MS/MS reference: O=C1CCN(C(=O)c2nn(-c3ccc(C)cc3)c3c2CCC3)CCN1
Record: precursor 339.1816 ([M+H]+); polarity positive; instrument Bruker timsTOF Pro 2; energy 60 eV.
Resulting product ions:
MAJOR (> 30 %): 91.0548 [C7H7+]	131.0738	169.0769 [C11H9N2+]	225.1029 [C14H13N2O+]
MODERATE (5–30 %): 77.0389 [C6H5+]	142.0661	156.0751	182.0843 [C12H10N2+]
